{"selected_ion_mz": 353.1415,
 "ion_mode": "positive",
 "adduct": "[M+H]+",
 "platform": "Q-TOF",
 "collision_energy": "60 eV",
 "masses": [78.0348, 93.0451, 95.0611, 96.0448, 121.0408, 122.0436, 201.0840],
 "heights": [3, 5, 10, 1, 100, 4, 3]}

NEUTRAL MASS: 352.1336
FRAGMENTS: 201.0840 C12H10FN2+, 93.0451 C5H5N2+
FORMULA: C19H17FN4O2
RDBE: 13
SMILES: O=C(Nc1ccncc1)C1CCOC1c1ccnn1-c1ccc(F)cc1
